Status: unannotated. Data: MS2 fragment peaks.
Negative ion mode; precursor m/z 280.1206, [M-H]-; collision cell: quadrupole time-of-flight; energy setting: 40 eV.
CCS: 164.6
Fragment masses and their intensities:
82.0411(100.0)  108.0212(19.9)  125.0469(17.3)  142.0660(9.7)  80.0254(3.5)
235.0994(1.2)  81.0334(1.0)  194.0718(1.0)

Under [M-H]-, neutral M equals 280.1206 + 1.0073 = 281.1279 Da.
Taking C15H15N5O from the 18 candidates at 10 ppm (+0.8 ppm error, RDBE 11).
Peak-by-peak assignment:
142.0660 C10H8N-, loss of C5H6N4O
125.0469 C4H5N4O-, loss of C11H9N
108.0212 C4H2N3O-, loss of C11H12N2
82.0411 C3H4N3-, loss of C12H10N2O
80.0254 C3H2N3-, loss of C12H12N2O
Fragment-to-structure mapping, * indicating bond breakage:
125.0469 *N(*)C(=O)Cc1nc[nH]n1
108.0212 *C(=O)Cc1nc[nH]n1
82.0411 *Cc1nc[nH]n1
80.0254 *Cc1nc[nH]n1
The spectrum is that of (3S,4R)-4-phenyl-1-[2-(1H-1,2,4-triazol-3-yl)acetyl]pyrrolidine-3-carbonitrile, C15H15N5O, SMILES N#CC1CN(C(=O)Cc2nc[nH]n2)CC1c1ccccc1.
